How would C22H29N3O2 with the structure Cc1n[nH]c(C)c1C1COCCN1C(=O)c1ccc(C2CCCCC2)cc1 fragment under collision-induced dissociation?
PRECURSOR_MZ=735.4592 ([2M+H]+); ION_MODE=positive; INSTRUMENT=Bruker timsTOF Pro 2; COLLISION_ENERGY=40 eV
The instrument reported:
	187.113  30
	230.154  4
	272.167  9
	368.234  100
Ion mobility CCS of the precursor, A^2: 285.2
